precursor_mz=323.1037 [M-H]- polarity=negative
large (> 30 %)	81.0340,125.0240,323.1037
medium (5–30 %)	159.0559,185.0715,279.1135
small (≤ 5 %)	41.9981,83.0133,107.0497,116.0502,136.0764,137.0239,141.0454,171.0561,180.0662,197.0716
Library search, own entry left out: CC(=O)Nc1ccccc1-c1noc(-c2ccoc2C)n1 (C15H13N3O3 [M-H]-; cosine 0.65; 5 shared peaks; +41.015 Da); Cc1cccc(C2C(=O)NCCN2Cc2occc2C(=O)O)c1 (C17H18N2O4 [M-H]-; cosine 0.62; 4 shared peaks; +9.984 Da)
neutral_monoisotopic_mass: 324.1110
What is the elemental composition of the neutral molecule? C18H16N2O4
Looking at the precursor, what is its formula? C18H15N2O4-
Are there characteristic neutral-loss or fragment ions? 41.9981 = cyanate
Candidate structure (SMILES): c1c(OC2CN(C(=O)c3ccc4[nH]ccc4c3)C2)cc(=O)oc1C
MS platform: Orbitrap ID-X
Which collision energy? NCE 20/30/60 merged
